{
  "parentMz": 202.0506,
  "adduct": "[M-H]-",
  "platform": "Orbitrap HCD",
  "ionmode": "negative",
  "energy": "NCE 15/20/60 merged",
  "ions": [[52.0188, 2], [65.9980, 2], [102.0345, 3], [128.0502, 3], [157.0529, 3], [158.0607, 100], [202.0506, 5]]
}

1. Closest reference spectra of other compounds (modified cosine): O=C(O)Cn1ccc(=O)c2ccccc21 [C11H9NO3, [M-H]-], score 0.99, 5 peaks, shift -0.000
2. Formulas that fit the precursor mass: C11H9NO3 (-1.8 ppm), C6H10ClN5O (+2.4 ppm), C5H10N5O2P (+3.3 ppm); 5 CHNOPSFCl formulas within 5 ppm
3. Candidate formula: C11H9NO3
4. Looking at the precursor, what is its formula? C11H8NO3-
5. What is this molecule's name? 1-Methyl-4-oxo-1,4-dihydroquinoline-2-carboxylic acid
6. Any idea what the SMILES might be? OC(=O)c1cc(=O)c2ccccc2n1C
